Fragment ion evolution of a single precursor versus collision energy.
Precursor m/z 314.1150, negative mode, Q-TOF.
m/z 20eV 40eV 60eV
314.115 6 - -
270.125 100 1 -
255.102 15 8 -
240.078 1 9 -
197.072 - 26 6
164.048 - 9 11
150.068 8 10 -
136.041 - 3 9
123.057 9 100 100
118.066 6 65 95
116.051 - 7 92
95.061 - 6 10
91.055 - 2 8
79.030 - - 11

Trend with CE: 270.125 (C15H16N3O2-) dominant early, 123.057 (C6H7N2O-) dominant late.
adduct: [M-H]-
fragments: 270.125 C15H16N3O2-, 164.048 C7H6N3O2-, 150.068 C7H8N3O-, 123.057 C6H7N2O-, 118.066 C8H8N-, 116.051 C8H6N-, 79.030 C4H3N2-
formula: C16H17N3O4
smiles: Cc1n[nH]c(=O)c(C(=O)NC(Cc2ccccc2)C(=O)O)c1C
name: 2-[(5,6-dimethyl-3-oxo-2,3-dihydropyridazin-4-yl)formamido]-3-phenylpropanoic acid
